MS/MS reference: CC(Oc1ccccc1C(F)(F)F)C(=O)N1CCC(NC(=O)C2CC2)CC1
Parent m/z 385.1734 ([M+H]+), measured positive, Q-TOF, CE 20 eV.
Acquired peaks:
152.108; 5 / 223.144; 2 "C12H19N2O2+" / 258.113; 3 "C15H16NO3+" / 317.148; 8 "C15H20F3N2O2+" / 337.172; 28 "C18H23F2N2O2+" / 345.162; 3 "C19H22FN2O3+" / 365.167; 100 "C19H23F2N2O3+" / 385.173; 32 "C19H24F3N2O3+"
CCS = 185.2
